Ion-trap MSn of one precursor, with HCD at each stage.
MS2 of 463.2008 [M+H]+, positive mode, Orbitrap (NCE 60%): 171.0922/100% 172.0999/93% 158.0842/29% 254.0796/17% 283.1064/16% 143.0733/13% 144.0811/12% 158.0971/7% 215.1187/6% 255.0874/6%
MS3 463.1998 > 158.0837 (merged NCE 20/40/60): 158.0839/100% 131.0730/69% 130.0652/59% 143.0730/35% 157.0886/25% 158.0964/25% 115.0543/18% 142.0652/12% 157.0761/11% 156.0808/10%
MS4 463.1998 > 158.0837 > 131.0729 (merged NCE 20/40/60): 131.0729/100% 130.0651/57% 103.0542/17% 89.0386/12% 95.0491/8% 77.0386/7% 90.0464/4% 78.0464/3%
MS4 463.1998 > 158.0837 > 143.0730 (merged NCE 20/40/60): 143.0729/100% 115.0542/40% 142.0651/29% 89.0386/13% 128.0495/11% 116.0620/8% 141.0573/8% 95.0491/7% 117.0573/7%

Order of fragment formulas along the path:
C25H27F4N2O2+ -(C15H17F4O2)-> C10H10N2+ -(CHN)-> C9H9N+
C25H27F4N2O2+ -(C15H17F4O2)-> C10H10N2+ -(HN)-> C10H9N+
Neutral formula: C25H26F4N2O2
Chemical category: Aminoquinolines and derivatives
Can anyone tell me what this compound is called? Mapracorat
Identify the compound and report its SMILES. c1cc2c(NCC(O)(CC(C)(C)c3cc(F)cc4c3OCC4)C(F)(F)F)cccc2nc1C
